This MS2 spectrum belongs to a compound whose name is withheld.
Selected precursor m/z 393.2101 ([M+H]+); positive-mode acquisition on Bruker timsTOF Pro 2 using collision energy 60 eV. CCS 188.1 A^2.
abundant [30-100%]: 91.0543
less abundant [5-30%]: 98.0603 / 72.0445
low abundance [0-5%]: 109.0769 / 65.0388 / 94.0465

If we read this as [M+H]+, the neutral should be 393.2101 - 1.0073 = 392.2028 Da.
We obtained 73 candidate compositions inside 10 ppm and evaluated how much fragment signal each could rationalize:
C20H26F2N4O2 +1.1 ppm, 100%
C15H24N10O3 -1.2 ppm, 100%
C14H28N6O7 +2.2 ppm, 100%
Fragment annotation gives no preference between C20H26F2N4O2 and C15H24N10O3; C20H26F2N4O2 is the formula (+1.1 ppm, RDBE 9).
Major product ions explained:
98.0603 C5H8NO+, loss of C15H19F2N3O
91.0543 C7H7+, loss of C13H20F2N4O2; benzyl/tropylium
72.0445 C3H6NO+, loss of C17H21F2N3O
The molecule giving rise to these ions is Cc1nn(Cc2ccccc2)c(C)c1C1COCCN1CC(=O)NCC(F)F (C20H26F2N4O2).
